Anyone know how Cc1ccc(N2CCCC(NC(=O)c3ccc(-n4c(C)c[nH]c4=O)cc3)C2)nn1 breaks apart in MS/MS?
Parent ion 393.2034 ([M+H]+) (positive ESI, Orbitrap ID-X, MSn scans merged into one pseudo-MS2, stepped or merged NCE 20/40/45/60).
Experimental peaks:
> 30 %: m/z 173.0710,176.1182,201.0658
5–30 %: m/z 91.0541,103.0541,117.0572,118.0650,122.0711,130.0651,145.0759,148.0868,393.2029
